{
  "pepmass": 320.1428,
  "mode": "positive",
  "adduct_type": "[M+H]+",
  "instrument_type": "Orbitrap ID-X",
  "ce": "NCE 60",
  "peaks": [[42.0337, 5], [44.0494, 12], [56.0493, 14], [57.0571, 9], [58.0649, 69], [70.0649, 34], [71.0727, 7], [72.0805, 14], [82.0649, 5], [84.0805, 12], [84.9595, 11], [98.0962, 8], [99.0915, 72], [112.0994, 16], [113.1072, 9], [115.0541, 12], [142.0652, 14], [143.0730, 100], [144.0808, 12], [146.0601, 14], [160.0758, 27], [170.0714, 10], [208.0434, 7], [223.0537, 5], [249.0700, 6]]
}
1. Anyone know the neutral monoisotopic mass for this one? 319.1354
2. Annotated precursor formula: C16H22N3O2S+
3. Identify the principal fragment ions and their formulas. 143.0730 C10H9N+, 99.0915 C5H11N2+, 58.0649 C3H8N+
4. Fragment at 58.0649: C3H8N+
5. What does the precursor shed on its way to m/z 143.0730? C6H13N2O2S
6. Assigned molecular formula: C16H21N3O2S
7. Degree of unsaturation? 8
8. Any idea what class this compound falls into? Isoquinolines and derivatives
9. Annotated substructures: secondary amine, sulfonamide, benzene ring, pyridine
10. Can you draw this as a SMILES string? Cc1cncc2cccc(S(=O)(=O)N3CCCNCC3C)c12
